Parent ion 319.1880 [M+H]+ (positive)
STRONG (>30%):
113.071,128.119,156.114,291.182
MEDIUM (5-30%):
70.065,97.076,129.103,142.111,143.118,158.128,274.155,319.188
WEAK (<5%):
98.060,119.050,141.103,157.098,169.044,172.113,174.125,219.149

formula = C15H22N6O2
smiles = CNCC(O)CN(C)C(=O)Cn1nnc(-c2ccc(C)cc2)n1
instrument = Bruker timsTOF Pro 2
collision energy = 20 eV
ccs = 180.4
